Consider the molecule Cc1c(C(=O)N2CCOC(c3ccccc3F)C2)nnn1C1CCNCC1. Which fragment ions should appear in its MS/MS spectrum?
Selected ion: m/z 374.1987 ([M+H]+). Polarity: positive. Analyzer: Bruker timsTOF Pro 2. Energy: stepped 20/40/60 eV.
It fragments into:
374.2000:1.000 C19H25FN5O2+
84.0815:0.399 C5H10N+
82.0658:0.384 C5H8N+
136.0763:0.380
291.1339:0.359
263.1202:0.296
346.1937:0.294
165.1027:0.243
176.0876:0.237 C11H11FN+
167.1183:0.157
146.0420:0.133 C9H5FN+
108.0815:0.133
Collision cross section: 196.3
